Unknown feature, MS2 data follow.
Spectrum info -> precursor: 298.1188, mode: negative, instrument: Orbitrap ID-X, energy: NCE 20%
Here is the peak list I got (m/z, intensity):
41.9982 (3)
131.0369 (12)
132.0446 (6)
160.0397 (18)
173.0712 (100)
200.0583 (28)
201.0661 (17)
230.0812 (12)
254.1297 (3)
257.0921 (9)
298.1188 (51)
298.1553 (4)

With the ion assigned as [M-H]-, the free molecule has mass 298.1188 + 1.0073 = 299.1261.
We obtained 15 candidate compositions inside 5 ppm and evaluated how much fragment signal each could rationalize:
C10H18N7O2P +0.4 ppm, 88%
C9H14FN9O2 +2.1 ppm, 88%
C16H17N3O3 -3.1 ppm, 98%
best_formula=C16H17N3O3 ppm_error=-3.1 rdbe=10
How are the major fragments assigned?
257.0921 C14H13N2O3-, loss of acetonitrile (C2H3N)
201.0661 C11H9N2O2-, loss of C5H7NO
200.0583 C11H8N2O2-, loss of C5H8NO
173.0712 C10H9N2O-, loss of C6H7NO2
160.0397 C9H6NO2-, loss of C7H10N2O
Substructure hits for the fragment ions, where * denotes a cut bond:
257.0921 *C(=O)CC(*)C(=O)Nc1c(C)noc1-c1ccccc1
201.0661 *C(=O)Nc1c(C)noc1-c1ccccc1
200.0583 *C(=O)Nc1c(C)noc1-c1ccccc1
173.0712 *Nc1c(C)noc1-c1ccccc1
The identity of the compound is Cc1noc(-c2ccccc2)c1NC(=O)C1CCNC(=O)C1, formula C16H17N3O3.
Stereo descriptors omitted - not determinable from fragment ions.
